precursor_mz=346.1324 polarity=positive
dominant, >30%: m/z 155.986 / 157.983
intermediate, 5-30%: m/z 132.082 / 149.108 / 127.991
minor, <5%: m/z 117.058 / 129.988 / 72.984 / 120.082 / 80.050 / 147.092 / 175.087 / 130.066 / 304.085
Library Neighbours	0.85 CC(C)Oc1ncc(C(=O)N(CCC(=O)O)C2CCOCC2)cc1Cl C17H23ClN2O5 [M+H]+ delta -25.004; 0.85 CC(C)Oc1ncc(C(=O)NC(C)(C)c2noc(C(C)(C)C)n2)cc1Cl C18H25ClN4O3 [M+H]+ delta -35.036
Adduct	[M+H]+
Formula	C18H20ClN3O2
Rdbe	10
Groups	amide; pyridine; pyrrolidine; aryl chloride
Name	3-chloro-2-(propan-2-yloxy)-5-[2-(pyridin-2-yl)pyrrolidine-1-carbonyl]pyridine
Smiles	CC(C)Oc1ncc(C(=O)N2CCCC2c2ccccn2)cc1Cl
Instrument	Bruker timsTOF Pro 2
Collision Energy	40 eV
Ccs	188.3
